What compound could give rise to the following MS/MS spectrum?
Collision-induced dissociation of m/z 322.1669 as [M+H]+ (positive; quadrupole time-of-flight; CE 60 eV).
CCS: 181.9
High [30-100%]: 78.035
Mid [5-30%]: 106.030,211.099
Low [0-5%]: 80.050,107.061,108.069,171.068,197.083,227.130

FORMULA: C18H19N5O
SMILES: CC(C)(C)c1cc(NC(=O)c2cccnc2)n(-c2ccccn2)n1
